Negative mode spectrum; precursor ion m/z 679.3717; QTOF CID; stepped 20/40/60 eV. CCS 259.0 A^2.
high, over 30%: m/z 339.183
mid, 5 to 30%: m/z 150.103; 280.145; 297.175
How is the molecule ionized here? [2M-H]-
If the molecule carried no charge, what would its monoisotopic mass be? 340.1899
Top-ranked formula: C19H24N4O2
Ion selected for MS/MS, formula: C38H47N8O4-
Proper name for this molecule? N-(1-cyclopentyl-1H-pyrazol-5-yl)-3-acetamido-3-phenylpropanamide
Top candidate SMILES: CC(=O)NC(CC(=O)Nc1ccnn1C1CCCC1)c1ccccc1
